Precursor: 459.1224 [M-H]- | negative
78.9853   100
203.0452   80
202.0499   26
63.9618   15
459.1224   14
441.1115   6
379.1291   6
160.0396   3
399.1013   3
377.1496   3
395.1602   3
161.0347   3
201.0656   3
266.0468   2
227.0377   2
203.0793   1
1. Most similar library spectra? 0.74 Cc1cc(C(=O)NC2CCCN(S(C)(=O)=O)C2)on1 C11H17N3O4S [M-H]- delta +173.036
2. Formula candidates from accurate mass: C14H19F2N10O4P (+0.1 ppm), C19H22ClN8O2P (+1.1 ppm), C14H20N8O10 (-1.2 ppm), C22H24N2O7S (-1.6 ppm); 169 CHNOPSFCl formulas within 5 ppm
3. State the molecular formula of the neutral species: C22H24N2O7S
4. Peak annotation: 441.1115 C22H21N2O6S-, 379.1291 C21H19N2O5-, 203.0452 C10H7N2O3-, 202.0499 C11H8NO3-, 160.0396 C9H6NO2-, 78.9853 CH3O2S-, 63.9618 O2S-
5. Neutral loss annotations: H2O (water) to 441.1115
6. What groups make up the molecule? amide; imide; sulfone; methoxy; benzene ring
7. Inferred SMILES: CCOc1cc(C(CS(C)(=O)=O)N2C(=O)c3cccc(NC(C)=O)c3C2=O)ccc1OC
8. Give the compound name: Apremilast
9. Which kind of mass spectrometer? Orbitrap ID-X
10. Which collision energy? 30% (normalized)
